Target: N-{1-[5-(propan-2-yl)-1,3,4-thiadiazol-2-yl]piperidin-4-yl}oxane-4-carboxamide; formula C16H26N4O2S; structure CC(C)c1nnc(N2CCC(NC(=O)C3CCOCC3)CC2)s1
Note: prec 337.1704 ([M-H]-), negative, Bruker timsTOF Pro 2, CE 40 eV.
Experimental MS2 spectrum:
M 5–30 %: 97.066 [C6H9O-],117.049,124.076 [C7H10NO-],127.076 [C7H11O2-],152.106,164.111,225.116 | S > 30 %: 182.118 [C10H16NO2-],337.173 [C16H25N4O2S-]
CCS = 192.2
